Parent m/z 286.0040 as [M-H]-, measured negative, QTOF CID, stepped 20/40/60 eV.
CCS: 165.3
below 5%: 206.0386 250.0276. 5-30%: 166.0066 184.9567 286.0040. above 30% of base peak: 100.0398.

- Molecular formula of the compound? C12H11Cl2NO3
- Give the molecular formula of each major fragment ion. 206.0386 C11H9ClNO-; 184.9567 C8H3Cl2O-; 166.0066 C8H5ClNO-; 100.0398 C4H6NO2-
- Please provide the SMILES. O=C(Cc1c(Cl)cccc1Cl)NC1(C(=O)O)CC1
